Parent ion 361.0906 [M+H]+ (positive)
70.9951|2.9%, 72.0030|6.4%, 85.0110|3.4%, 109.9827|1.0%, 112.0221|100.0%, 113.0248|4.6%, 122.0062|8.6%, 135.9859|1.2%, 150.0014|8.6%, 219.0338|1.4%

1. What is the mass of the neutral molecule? 360.0827
2. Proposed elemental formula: C15H16N6OS2
3. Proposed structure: Cc1csc(CN(C)Cc2nnc3n(C)c(=O)c4sccc4n23)n1
4. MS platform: Bruker timsTOF Pro 2
5. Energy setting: 60 eV
6. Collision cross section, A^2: 180.8
